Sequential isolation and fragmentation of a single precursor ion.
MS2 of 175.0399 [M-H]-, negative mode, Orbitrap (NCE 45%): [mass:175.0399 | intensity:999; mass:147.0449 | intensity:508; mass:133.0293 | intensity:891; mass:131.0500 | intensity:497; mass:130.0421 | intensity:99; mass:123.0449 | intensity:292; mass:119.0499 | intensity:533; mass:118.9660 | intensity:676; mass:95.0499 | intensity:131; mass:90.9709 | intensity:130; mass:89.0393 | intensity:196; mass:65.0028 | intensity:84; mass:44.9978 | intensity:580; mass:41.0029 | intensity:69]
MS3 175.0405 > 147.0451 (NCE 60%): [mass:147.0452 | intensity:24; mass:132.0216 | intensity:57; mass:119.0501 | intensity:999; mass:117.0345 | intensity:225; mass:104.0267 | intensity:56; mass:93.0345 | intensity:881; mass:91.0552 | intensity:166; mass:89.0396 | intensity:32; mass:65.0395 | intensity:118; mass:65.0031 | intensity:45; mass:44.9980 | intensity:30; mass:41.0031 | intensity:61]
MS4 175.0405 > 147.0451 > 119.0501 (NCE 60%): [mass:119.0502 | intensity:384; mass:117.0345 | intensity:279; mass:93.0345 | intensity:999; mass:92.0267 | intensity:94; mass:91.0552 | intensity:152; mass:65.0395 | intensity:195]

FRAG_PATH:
C10H7O3- -(CO)-> C9H7O2- -(CO)-> C8H7O-
What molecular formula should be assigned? C10H8O3
Which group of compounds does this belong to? Hydroxycoumarins
Report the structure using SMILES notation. Cc1cc(=O)oc2cc(O)ccc12
Putative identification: 4-methylumbelliferone
Which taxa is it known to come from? Ferula fukanensis
